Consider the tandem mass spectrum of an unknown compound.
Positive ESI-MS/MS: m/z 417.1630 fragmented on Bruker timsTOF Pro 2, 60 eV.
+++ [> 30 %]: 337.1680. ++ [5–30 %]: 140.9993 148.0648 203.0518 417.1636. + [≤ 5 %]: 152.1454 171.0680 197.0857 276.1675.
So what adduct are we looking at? [M+Na]+. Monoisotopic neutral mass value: 394.1726. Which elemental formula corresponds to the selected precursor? C20H27FN2NaO3S+. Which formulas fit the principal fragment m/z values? 337.1680 C19H23FN2NaO+. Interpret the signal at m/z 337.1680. C19H23FN2NaO+. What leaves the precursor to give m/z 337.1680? CH4O2S. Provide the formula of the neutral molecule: C20H27FN2O3S. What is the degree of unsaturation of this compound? 8. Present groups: amide; aniline nitrogen; sulfonamide; benzene ring; aryl fluoride. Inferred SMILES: C12(CN(C)C(=O)c3cc(F)ccc3NS(C)(=O)=O)CC3CC(CC(C3)C1)C2.
